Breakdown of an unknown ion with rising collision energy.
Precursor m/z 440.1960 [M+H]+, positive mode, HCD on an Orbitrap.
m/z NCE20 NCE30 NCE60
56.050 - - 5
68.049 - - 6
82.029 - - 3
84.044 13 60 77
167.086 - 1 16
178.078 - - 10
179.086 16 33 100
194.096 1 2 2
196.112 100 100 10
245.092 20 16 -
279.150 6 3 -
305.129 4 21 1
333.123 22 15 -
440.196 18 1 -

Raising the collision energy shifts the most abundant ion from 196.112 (C14H14N+) to 179.086 (C14H11+).
Question: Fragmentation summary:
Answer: 333.123 C20H17N2O3+, 305.129 C19H17N2O2+, 245.092 C13H13N2O3+, 196.112 C14H14N+, 179.086 C14H11+, 178.078 C14H10+, 167.086 C13H11+, 84.044 C4H6NO+
Question: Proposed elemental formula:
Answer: C27H25N3O3
Question: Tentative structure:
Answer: c12ccccc1CN(C(=O)CCC1NC(=O)N(c3cccc(C)c3)C1=O)Cc1ccccc1-2
